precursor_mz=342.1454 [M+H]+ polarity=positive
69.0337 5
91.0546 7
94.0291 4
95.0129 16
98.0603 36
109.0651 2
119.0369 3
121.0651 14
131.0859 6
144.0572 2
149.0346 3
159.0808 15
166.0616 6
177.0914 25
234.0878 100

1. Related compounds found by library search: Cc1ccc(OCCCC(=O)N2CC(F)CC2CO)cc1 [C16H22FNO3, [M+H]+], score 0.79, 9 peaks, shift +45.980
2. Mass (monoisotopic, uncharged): 341.1376
3. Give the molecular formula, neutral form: C18H19N3O4
4. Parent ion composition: C18H20N3O4+
5. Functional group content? amide, benzene ring, furan
6. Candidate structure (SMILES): Cc1ccccc1OCCCC(=O)NCc1noc(-c2ccco2)n1
7. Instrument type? Bruker timsTOF Pro 2
8. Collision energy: stepped 20/40/60 eV
9. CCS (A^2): 181.1
